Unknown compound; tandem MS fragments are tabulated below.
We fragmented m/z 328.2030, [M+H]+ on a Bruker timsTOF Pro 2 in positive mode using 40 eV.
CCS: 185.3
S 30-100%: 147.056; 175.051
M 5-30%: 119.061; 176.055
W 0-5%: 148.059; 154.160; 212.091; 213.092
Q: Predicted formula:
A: C19H25N3O2
Q: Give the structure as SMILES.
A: Cn1c(=O)[nH]c2ccc(C(=O)N(CC3CCCCC3)C3CC3)cc21
